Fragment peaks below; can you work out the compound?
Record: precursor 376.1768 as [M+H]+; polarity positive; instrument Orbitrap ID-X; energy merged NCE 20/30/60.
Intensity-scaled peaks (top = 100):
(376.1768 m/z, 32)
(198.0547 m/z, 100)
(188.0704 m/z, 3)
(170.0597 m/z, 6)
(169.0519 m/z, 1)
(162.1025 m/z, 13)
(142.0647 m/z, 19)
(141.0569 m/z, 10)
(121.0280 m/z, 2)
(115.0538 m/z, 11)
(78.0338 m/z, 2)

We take [M+H]+, so the intact neutral weighs 376.1768 - 1.0073 = 375.1695 Da.
Searched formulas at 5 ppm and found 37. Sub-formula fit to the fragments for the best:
C21H21N5O2 0.0 ppm, 100%
C12H23FN9O2P -0.3 ppm, 100%
C18H22FN5O3 -3.0 ppm, 100%
C19H26N3O3P -4.4 ppm, 100%
C20H26ClN3O2 -4.9 ppm, 100%
Result: C21H21N5O2 (0.0 ppm, RDBE 14). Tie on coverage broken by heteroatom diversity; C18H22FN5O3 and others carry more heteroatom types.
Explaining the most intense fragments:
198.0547 C12H8NO2+, loss of C9H14N4
170.0597 C11H8NO+, loss of C10H14N4O
162.1025 C9H12N3+, loss of C12H10N2O2
142.0647 C10H8N+, loss of C11H14N4O2
141.0569 C10H7N+, loss of C11H15N4O2
Verdict: Nc1nccc(C2CCCN(C(=O)c3ccc(Oc4cccnc4)cc3)C2)n1 (formula C21H21N5O2).
